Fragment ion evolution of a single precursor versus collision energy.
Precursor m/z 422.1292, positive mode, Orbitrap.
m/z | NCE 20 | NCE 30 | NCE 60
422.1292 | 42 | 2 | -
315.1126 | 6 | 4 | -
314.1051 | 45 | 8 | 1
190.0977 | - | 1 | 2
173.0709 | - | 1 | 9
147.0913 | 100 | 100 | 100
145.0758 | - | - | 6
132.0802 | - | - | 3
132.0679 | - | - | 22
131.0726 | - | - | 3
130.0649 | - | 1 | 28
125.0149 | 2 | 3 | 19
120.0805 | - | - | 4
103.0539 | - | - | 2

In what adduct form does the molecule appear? [M+H]+
Note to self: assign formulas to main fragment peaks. 314.1051 C17H17ClN3O+, 147.0913 C9H11N2+, 132.0679 C8H8N2+, 130.0649 C9H8N+, 125.0149 C7H6Cl+
Elemental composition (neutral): C20H24ClN3O3S
Candidate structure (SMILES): CCCS(=O)(=O)N1CCCc2cc(NC(=O)NCc3ccc(Cl)cc3)ccc21
